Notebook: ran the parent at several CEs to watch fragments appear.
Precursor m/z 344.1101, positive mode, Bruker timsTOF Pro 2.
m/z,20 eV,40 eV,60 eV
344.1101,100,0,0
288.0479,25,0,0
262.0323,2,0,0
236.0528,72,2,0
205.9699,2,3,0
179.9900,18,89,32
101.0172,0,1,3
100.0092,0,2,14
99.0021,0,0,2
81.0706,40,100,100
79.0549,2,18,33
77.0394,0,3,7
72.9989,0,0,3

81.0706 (C6H9+) becomes the base peak at high energy, while 344.1101 (C14H22N3O3S2+) holds that role at low energy.
adduct	[M+H]+
formula	C14H21N3O3S2
smiles	CC(C)(C)NS(=O)(=O)c1cnc(NC(=O)C2(C)C=CCC2)s1
